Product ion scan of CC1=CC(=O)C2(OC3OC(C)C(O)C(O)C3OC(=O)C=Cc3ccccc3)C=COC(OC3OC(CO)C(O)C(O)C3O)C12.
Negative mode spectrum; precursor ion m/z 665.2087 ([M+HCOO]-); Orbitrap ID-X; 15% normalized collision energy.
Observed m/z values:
**High, above 30% of base peak** 163.0398, 179.0557
**Mid, 5-30%** 89.0241, 119.0347, 161.0453, 205.0501, 143.0347, 59.0135, 113.0242, 187.0397, 177.0554, 101.0241, 71.0136
**Low, below 5%** 235.0603, 147.0447, 325.0916
